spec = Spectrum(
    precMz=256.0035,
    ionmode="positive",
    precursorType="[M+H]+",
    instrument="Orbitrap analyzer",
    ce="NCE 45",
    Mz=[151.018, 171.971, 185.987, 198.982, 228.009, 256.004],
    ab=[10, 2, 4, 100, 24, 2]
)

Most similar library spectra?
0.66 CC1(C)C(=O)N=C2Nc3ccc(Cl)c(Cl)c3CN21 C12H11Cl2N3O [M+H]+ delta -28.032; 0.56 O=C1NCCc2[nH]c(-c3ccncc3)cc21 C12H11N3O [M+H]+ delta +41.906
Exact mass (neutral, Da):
254.9966
What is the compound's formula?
C10H7Cl2N3O
Class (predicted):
Benzodiazines
Functional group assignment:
aniline nitrogen; guanidine; benzene ring; aryl chloride
Suggested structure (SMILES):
c1cc2c(c(Cl)c1Cl)CN1CC(=O)N=C1N2
Title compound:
anagrelide
